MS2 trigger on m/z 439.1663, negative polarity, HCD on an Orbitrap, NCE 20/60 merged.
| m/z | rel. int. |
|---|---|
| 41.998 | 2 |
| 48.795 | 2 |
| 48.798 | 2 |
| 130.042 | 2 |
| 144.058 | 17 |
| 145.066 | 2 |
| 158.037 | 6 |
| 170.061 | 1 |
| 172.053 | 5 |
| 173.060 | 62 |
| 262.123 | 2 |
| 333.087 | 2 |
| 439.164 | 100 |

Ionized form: [M-H]-
Composition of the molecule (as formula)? C27H24N2O4
Elucidated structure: Cc1cc(O)cc(C)c1C=C1C(=O)N(Cc2ccccc2)C(=O)N(Cc2ccccc2)C1=O
